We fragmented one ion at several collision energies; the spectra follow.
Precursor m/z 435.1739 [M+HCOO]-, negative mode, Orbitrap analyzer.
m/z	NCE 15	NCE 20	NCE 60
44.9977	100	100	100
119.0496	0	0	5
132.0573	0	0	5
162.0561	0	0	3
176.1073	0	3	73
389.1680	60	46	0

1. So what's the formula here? C21H24F2N2O3
2. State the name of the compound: N-{1-[3-(difluoromethoxy)phenyl]ethyl}-4-(4-hydroxyphenyl)piperidine-1-carboxamide
3. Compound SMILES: CC(NC(=O)N1CCC(c2ccc(O)cc2)CC1)c1cccc(OC(F)F)c1
